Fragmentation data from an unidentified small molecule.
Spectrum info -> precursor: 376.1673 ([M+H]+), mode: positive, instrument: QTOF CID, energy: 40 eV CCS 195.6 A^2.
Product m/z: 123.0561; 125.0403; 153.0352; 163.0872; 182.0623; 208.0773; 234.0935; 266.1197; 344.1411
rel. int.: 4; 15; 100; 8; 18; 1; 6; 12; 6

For [M+H]+ the neutral molecule weighs 376.1673 - 1.0073 = 375.1600.
Of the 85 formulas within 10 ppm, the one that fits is C19H22FN3O4 (+1.6 ppm, RDBE 10).
Annotated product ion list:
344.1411 C18H19FN3O3+, loss of methanol (CH4O)
266.1197 C14H17FNO3+, loss of C5H6N2O
182.0623 C9H9FNO2+, loss of C10H14N2O2
153.0352 C8H6FO2+, loss of C11H17N3O2
125.0403 C7H6FO+, loss of C12H17N3O3
Product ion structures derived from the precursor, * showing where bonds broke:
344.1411 *C1(c2nc(C3CC3)no2)CCN(Cc2ccc(C(=O)O)cc2F)CC1
266.1197 *C1(OC)CCN(Cc2ccc(C(=O)O)cc2F)CC1
153.0352 *Cc1ccc(C(=O)O)cc1F
125.0403 *C(=O)c1ccc(*)c(F)c1
Output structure COC1(c2nc(C3CC3)no2)CCN(Cc2ccc(C(=O)O)cc2F)CC1, formula C19H22FN3O4.
